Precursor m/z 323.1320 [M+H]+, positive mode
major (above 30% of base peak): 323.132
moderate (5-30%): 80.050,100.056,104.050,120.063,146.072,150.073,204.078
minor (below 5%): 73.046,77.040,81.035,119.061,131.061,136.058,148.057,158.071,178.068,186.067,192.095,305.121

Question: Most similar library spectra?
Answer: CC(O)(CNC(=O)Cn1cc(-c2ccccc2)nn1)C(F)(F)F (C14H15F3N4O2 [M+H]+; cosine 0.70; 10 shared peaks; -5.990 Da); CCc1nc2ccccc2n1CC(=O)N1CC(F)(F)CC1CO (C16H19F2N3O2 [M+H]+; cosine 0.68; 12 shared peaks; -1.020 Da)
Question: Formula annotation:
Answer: C15H16F2N4O2
Question: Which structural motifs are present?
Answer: amide; alcohol; benzene ring; pyrrolidine
Question: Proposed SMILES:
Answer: O=C(Cn1cnc(-c2ccccc2)n1)N1CC(F)(F)CC1CO
Question: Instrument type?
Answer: Bruker timsTOF Pro 2
Question: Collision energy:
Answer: 20/40/60 eV combined
Question: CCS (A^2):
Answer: 176.8
